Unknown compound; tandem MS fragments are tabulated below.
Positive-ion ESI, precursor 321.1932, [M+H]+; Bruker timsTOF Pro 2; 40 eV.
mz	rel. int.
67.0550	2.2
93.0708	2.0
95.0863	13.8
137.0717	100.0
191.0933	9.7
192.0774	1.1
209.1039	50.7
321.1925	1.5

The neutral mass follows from [M+H]+ as 321.1932 - 1.0073 = 320.1859 Da.
Candidates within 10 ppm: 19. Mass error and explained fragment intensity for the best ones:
C13H25FN4O4 -0.2 ppm, 100%
C9H24N10OS +1.2 ppm, 95%
C16H24N4O3 +3.4 ppm, 100%
Tied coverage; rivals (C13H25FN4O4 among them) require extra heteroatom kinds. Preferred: C16H24N4O3, +3.4 ppm, RDBE 7.
Formulas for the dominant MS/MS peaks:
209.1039 C9H13N4O2+, loss of C7H12O
191.0933 C9H11N4O+, loss of C7H14O2
95.0863 C7H11+, loss of C9H14N4O3
Assigned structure O=C(NC1CCC(CO)CC1)c1cc(N2CCOCC2)ncn1; molecular formula C16H24N4O3.
